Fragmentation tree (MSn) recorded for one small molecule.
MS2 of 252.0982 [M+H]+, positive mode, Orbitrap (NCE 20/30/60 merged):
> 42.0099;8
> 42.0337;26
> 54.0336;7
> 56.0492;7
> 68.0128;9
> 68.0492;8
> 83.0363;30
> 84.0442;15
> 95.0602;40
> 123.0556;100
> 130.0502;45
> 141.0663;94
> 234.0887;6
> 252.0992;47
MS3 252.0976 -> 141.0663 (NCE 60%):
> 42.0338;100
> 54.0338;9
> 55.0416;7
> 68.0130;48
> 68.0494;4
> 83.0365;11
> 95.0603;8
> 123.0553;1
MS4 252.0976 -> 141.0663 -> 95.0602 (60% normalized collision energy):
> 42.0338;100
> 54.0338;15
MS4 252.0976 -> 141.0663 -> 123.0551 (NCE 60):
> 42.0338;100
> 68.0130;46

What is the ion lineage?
C11H14N3O4+ -(C5H5NO2)-> C6H9N2O2+ -(CH2O2)-> C5H7N2+
C11H14N3O4+ -(C5H5NO2)-> C6H9N2O2+ -(H2O)-> C6H7N2O+
1. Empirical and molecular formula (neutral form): C11H13N3O4
2. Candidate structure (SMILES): Cc1cc(=O)c(COC(=O)C2CNC(=O)C2)n[nH]1
3. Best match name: (6-methyl-4-oxo-1,4-dihydropyridazin-3-yl)methyl 5-oxopyrrolidine-3-carboxylate
